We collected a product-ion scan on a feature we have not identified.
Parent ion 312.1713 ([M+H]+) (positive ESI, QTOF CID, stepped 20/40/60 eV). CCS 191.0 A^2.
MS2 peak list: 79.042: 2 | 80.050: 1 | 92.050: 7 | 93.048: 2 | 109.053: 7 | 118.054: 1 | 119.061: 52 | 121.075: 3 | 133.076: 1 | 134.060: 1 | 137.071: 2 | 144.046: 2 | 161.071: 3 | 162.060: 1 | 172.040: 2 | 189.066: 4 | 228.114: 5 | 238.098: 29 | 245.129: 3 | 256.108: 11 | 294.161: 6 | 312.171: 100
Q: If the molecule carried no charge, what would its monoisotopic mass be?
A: 311.1634
Q: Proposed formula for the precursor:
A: C18H22N3O2+
Q: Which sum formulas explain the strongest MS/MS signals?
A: 294.161 C18H20N3O+; 256.108 C14H14N3O2+; 238.098 C14H12N3O+; 228.114 C13H14N3O+; 119.061 C7H7N2+; 109.053 C6H7NO+; 92.050 C6H6N+
Q: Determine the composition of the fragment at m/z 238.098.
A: C14H12N3O+
Q: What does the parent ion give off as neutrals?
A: H2O (water) to 294.161
Q: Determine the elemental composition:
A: C18H21N3O2
Q: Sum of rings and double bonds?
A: 10
Q: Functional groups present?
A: amide, benzene ring, pyrimidine
Q: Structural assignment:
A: CCC(C)Oc1ccc(NC(=O)c2ccnc(C3CC3)n2)cc1
